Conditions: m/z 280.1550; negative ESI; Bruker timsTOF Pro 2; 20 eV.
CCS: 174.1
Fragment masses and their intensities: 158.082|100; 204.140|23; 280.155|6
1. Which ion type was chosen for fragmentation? [M-H]-
2. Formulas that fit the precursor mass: C10H24ClN5O2 (+1.5 ppm), C15H23NO4 (-1.5 ppm), C13H28FNS2 (-8.7 ppm); 13 CHNOPSFCl formulas within 10 ppm
3. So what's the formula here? C15H23NO4
4. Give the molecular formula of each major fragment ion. 204.140 C13H18NO-; 158.082 C7H12NO3-
5. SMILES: COC1CC(CC(=O)O)N(C(=O)CC2=CCCCC2)C1
6. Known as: 2-{1-[2-(cyclohex-1-en-1-yl)acetyl]-4-methoxypyrrolidin-2-yl}acetic acid
